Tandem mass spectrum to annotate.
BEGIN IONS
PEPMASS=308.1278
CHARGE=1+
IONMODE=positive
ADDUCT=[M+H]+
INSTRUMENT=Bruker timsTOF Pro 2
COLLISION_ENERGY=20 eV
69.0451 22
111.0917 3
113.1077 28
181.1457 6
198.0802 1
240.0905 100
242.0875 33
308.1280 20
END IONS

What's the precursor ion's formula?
C14H19ClN5O+
Write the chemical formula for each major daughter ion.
240.0905 C11H15ClN3O+, 181.1457 C9H17N4+, 113.1077 C6H13N2+, 111.0917 C6H11N2+, 69.0451 C3H5N2+
Anyone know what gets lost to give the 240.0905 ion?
C3H4N2
Q: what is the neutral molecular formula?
C14H18ClN5O
Unsaturation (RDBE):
8
State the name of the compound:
4-(4-chloro-1H-pyrrole-2-carbonyl)-1-ethyl-2-(1H-imidazol-2-yl)piperazine
Structure, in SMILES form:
CCN1CCN(C(=O)c2cc(Cl)c[nH]2)CC1c1ncc[nH]1
